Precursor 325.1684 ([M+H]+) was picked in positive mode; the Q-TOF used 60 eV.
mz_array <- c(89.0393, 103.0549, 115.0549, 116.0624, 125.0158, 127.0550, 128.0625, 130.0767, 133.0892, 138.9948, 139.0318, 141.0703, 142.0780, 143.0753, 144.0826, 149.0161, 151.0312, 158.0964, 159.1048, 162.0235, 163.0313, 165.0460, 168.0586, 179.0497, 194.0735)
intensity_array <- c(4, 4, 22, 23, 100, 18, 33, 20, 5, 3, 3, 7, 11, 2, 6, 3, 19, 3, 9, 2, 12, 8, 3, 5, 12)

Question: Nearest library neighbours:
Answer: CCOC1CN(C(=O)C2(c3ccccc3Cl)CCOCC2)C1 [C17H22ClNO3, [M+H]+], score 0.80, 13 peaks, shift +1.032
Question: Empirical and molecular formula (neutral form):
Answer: C17H25ClN2O2
Question: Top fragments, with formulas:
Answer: 128.0625 C10H8+, 125.0158 C7H6Cl+, 116.0624 C9H8+
Question: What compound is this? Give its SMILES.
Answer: CC(C)NC(=O)CCN1CC(CO)C(c2ccc(Cl)cc2)C1
Question: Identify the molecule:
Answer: 3-[(3R,4S)-3-(4-chlorophenyl)-4-(hydroxymethyl)pyrrolidin-1-yl]-N-(propan-2-yl)propanamide
